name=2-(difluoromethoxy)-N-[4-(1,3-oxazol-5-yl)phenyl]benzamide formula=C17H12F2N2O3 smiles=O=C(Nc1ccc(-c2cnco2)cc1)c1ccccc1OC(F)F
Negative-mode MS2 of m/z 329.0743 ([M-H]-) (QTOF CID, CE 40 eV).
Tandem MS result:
159.0561 100 = C9H7N2O-
279.0778 67 = C16H11N2O3-
250.0753 14 = C15H10N2O2-
93.0347 9 = C6H5O-
130.0531 6
Collision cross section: 174.3
